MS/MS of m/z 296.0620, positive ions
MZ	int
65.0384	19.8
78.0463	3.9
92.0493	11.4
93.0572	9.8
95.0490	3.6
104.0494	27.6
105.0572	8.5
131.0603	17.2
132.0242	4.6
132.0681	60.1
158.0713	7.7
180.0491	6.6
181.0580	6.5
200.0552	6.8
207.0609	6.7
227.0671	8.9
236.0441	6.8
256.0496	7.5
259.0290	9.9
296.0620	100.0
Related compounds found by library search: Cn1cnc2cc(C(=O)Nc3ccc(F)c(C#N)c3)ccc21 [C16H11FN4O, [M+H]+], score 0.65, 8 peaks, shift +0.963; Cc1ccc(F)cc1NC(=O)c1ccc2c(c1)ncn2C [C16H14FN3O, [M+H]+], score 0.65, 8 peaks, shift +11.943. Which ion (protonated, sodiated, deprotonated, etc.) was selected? [M+H]+. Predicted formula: C11H7F6N3. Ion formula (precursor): C11H8F6N3+. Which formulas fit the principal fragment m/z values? 259.0290 C11H4F5N2+; 256.0496 C11H6F4N3+; 236.0441 C11H5F3N3+; 227.0671 C10H8F3N3+; 207.0609 C10H7F2N3+; 158.0713 C9H8N3+; 93.0572 C6H7N+; 92.0493 C6H6N+. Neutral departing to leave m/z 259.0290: FH4N. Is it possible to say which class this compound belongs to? Organoheterocyclic compounds > Azoles > Pyrazoles. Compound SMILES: Nc1ccc(-n2nc(C(F)(F)F)cc2C(F)(F)F)cc1. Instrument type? Orbitrap ID-X, MSn scans merged into one pseudo-MS2. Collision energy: stepped or merged NCE 20/40/60.
